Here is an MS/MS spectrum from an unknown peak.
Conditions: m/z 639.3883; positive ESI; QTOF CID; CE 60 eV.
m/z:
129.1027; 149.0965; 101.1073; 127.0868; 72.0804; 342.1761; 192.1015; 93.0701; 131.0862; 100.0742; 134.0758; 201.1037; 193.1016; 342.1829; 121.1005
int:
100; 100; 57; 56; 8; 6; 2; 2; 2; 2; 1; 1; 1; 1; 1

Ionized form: [2M+H]+. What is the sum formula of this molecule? C17H25N3O3. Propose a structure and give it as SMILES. Cc1cc(CCNC(=O)N2CC(=O)N(C)C(C)C2)cc(C)c1O.
